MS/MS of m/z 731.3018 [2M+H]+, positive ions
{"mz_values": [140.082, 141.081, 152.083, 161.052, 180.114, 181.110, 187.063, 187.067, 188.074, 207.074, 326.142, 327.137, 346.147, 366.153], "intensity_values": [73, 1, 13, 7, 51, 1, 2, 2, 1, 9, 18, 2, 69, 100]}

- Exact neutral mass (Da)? 365.1463
- Suggest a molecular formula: C17H18F3N5O
- What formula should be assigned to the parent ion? C34H37F6N10O2+
- Please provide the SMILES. N#Cc1ccc(C(F)(F)F)c(NCCCn2nc3n(c2=O)CCCC3)c1
- Instrument: Bruker timsTOF Pro 2
- Collision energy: stepped 20/40/60 eV
